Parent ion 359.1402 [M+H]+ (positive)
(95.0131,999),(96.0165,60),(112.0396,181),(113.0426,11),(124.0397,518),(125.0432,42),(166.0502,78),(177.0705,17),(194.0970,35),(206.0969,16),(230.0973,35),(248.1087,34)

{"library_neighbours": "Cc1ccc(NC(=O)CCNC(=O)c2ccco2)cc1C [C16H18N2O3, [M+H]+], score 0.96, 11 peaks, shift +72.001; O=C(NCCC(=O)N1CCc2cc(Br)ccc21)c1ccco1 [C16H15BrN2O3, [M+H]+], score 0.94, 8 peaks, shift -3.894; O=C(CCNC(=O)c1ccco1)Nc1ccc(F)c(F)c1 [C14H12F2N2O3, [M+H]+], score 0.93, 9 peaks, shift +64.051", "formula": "C22H18N2O3", "groups": "amide, benzene ring, furan, alkyne", "smiles": "c1(NC(=O)CCNC(=O)c2ccco2)cccc(C#Cc2ccccc2)c1", "instrument": "Bruker timsTOF Pro 2", "collision_energy": "40 eV", "ccs": "202.0"}
